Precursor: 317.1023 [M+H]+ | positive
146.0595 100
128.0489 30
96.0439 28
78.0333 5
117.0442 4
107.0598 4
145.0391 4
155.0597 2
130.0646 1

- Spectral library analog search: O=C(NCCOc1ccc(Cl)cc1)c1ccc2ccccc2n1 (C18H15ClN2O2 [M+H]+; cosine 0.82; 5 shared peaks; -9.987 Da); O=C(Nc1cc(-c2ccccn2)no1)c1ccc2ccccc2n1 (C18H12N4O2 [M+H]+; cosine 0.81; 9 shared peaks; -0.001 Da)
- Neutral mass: 316.0960
- Formulas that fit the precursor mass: C18H20OS2 (-1.7 ppm), C11H9FN10O (+1.7 ppm), C10H13F5N4O2 (-2.7 ppm), C18H12N4O2 (-3.2 ppm); 30 CHNOPSFCl formulas within 5 ppm
- What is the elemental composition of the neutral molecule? C18H12N4O2
- What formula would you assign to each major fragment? 145.0391 C8H5N2O+; 128.0489 C9H6N+; 117.0442 C7H5N2+; 78.0333 C5H4N+
- Suggested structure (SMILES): O=C(Nc1cc(-c2ccccn2)no1)c1nccc2ccccc12
- Assigned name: N-[3-(PYRIDIN-2-YL)-1,2-OXAZOL-5-YL]ISOQUINOLINE-1-CARBOXAMIDE
- Instrument: Orbitrap ID-X
- Which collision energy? NCE 60%
